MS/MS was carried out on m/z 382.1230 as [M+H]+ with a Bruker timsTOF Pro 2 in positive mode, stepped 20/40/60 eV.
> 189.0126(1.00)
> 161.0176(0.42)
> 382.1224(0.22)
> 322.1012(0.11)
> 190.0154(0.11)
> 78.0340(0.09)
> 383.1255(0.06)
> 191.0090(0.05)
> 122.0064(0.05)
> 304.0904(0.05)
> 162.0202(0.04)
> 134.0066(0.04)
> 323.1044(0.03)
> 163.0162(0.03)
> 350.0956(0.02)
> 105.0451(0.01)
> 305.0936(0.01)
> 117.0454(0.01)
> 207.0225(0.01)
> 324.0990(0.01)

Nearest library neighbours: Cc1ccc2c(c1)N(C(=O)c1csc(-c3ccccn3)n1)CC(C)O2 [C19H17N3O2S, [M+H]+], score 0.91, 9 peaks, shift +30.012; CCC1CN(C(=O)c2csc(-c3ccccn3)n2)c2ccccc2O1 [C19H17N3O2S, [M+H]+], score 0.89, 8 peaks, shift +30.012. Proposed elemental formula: C20H19N3O3S. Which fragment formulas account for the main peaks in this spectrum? 322.1012 C18H16N3OS+; 189.0126 C9H5N2OS+; 161.0176 C8H5N2S+. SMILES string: CCC(C(=O)OC)N(C(=O)c1csc(-c2ccccn2)n1)c1ccccc1.
